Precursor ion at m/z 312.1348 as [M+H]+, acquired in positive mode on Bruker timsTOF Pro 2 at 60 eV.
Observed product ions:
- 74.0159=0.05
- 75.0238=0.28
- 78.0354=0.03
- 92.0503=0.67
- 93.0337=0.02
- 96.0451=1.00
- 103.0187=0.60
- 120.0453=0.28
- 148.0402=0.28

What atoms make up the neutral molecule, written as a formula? C17H17N3O3
Structural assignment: NC(=O)c1cccc(C(=O)N2CCC(Oc3ccncc3)C2)c1
